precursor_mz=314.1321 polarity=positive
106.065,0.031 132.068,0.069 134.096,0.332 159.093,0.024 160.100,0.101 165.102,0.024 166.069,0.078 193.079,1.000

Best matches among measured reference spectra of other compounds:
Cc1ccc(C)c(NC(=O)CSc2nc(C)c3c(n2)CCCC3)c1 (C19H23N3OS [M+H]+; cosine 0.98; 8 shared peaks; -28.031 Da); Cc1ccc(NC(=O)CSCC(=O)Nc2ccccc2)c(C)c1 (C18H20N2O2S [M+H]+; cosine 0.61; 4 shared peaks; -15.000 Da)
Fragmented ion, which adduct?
[M+H]+
Write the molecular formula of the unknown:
C17H19N3OS
Identify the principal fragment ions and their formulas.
193.079 C10H13N2S+; 132.068 C8H8N2+; 106.065 C7H8N+
Identify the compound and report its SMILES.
c1(NC(=O)CSc2nc(C)c3c(n2)CCCC3)ccccc1
Best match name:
2-[(4-methyl-5,6,7,8-tetrahydroquinazolin-2-yl)sulfanyl]-N-phenylacetamide
Which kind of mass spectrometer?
Orbitrap ID-X
CE:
NCE 60
